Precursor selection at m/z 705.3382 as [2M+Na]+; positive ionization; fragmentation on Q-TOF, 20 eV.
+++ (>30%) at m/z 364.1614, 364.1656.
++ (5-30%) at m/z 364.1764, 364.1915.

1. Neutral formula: C19H23N3O3
2. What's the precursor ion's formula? C38H46N6NaO6+
